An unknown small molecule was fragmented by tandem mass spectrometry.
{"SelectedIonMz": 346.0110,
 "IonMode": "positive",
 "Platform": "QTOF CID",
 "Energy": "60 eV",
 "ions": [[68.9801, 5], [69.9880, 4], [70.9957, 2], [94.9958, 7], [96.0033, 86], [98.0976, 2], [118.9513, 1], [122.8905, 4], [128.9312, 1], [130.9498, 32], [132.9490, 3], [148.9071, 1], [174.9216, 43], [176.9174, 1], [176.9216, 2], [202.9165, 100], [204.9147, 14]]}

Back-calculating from [M+H]+, 346.0110 - 1.0073 yields a neutral mass of 345.0037 Da.
Allowing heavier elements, C13H16BrNO3S fits at +0.9 ppm (RDBE 6).
Which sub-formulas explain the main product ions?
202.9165 C6H4BrOS+, loss of C7H13NO2
174.9216 C5H4BrS+, loss of C8H13NO3
96.0033 C5H4S+, loss of C8H13BrNO3
94.9958 C5H3S+, loss of C8H14BrNO3
In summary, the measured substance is Cc1cc(C(=O)N2CC(C(=O)O)CCC2C)c(Br)s1, of composition C13H16BrNO3S.
